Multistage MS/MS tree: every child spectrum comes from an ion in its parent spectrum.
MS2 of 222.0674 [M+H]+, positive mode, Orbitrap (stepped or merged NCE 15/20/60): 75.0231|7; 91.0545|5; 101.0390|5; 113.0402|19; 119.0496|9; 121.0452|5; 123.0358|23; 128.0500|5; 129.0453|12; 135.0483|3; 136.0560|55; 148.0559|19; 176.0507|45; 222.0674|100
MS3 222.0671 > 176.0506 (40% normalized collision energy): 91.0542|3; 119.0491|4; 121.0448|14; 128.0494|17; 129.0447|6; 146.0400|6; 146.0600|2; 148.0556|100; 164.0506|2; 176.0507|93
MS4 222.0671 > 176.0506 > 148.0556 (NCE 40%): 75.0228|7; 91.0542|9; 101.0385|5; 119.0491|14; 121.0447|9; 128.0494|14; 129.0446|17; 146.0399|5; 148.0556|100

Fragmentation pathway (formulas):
C10H9FN3O2+ -(H2N2O)-> C10H7FNO+ -(CO)-> C9H7FN+
{"formula": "C10H8FN3O2", "smiles": "Cc1c(C(=O)O)nnn1-c1ccc(F)cc1"}
